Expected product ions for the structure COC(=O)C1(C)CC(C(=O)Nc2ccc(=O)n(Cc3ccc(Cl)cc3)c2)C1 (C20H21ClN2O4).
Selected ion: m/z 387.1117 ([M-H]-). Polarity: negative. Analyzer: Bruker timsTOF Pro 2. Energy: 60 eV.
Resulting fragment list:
* 107.0257:10 (C5H3N2O-)
* 135.0203:100 (C6H3N2O2-)
* 162.0430:5 (C8H6N2O2-)
Ion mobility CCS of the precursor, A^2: 204.0
